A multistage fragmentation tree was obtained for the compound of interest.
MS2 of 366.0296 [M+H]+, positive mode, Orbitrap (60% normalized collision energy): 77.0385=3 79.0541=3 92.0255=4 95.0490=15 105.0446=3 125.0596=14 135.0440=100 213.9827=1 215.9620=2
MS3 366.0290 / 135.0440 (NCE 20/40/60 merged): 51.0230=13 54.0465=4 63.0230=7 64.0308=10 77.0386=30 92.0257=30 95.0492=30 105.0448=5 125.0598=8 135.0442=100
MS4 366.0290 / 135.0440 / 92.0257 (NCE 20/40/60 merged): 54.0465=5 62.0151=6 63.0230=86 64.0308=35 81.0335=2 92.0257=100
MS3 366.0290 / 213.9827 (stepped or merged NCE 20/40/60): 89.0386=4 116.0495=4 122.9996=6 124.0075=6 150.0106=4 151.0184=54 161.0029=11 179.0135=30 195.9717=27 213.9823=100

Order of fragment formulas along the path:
C17H14Cl2NO4+, minus C9H7Cl2NO2 gives C8H7O2+, minus C2H3O gives C6H4O+
C17H14Cl2NO4+, minus C8H8O3 gives C9H6Cl2NO+
Formula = C17H13Cl2NO4
Name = YK-4-279
Smiles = COc1ccc(C(=O)CC2(O)C(=O)Nc3c(Cl)ccc(Cl)c32)cc1
